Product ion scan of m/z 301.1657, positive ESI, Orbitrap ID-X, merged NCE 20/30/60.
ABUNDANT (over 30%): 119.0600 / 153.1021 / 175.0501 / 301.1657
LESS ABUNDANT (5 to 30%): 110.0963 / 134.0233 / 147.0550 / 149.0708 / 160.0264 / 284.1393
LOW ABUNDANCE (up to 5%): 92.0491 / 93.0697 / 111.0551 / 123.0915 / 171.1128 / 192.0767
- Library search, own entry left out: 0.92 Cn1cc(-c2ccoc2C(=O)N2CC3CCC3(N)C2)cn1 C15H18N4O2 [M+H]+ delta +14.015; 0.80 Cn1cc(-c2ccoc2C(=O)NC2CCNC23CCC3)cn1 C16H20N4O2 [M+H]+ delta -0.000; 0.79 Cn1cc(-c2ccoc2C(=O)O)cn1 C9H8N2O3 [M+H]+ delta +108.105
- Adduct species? [M+H]+
- Neutral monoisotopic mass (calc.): 300.1586
- State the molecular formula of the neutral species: C16H20N4O2
- What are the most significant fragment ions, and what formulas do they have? 284.1393 C16H18N3O2+, 175.0501 C9H7N2O2+, 160.0264 C8H4N2O2+, 153.1021 C8H13N2O+, 147.0550 C8H7N2O+, 134.0233 C7H4NO2+, 119.0600 C7H7N2+, 110.0963 C7H12N+
- Structure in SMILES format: Cn1cc(-c2ccoc2C(=O)N2CC3CCCC3(N)C2)cn1
